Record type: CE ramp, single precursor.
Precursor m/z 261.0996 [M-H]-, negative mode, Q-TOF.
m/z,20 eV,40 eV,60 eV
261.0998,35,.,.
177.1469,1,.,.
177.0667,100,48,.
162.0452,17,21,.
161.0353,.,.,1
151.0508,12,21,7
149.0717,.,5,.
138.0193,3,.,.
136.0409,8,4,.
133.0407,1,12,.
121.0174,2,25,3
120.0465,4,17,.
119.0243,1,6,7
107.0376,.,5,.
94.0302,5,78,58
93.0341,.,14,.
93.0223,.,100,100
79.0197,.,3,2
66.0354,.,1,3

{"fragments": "177.0667 C9H9N2O2-; 162.0452 C8H6N2O2-; 151.0508 C7H7N2O2-; 133.0407 C7H5N2O-; 120.0465 C7H6NO-; 94.0302 C5H4NO-", "formula": "C12H14N4O3", "name": "5-hydroxy-N-methyl-N-[1-(3-methyl-1,2,4-oxadiazol-5-yl)ethyl]pyridine-2-carboxamide", "smiles": "n1oc(C(C)N(C)C(=O)c2ccc(O)cn2)nc1C"}
